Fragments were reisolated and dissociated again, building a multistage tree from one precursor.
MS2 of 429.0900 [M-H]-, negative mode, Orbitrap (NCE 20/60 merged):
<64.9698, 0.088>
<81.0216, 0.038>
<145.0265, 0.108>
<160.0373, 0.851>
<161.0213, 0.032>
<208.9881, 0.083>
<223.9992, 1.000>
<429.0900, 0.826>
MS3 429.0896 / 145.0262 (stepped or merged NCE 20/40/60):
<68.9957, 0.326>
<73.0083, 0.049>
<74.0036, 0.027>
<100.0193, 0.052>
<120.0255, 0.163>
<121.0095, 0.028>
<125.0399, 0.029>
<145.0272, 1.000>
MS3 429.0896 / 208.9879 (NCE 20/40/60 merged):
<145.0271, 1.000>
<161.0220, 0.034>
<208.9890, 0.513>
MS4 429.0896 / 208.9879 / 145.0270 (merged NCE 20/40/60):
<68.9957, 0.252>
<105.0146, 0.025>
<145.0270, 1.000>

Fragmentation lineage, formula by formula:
C19H17F4N2O3S-, minus C12H13FN2O3S gives C7H4F3-
Formula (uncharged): C19H18F4N2O3S. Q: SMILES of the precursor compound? O=C1CC(CNS(=O)(=O)c2cccc(C(F)(F)F)c2)CN1Cc1ccc(F)cc1.
